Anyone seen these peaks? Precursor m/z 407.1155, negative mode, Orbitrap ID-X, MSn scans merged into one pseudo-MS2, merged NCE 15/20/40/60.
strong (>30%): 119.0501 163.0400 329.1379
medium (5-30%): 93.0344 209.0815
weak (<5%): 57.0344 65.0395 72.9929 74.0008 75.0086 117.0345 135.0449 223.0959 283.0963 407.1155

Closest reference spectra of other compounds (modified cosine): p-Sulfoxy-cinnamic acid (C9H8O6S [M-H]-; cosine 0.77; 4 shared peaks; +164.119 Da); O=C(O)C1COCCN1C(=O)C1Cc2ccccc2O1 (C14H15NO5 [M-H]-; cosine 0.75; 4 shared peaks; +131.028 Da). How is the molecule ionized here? [M-H]-. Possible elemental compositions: C12H28N2O9S2 (-2.1 ppm), C21H20ClF3N2O (+2.8 ppm), C20H24O7S (-3.7 ppm); 99 CHNOPSFCl formulas within 5 ppm. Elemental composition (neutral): C20H24O7S. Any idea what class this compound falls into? Phenylpropanoids and polyketides / Phenylpropanoic acids. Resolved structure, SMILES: C(COc1ccc(CC(OCC)C(=O)O)cc1)c1ccc(OS(C)(=O)=O)cc1. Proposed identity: Tesaglitazar.
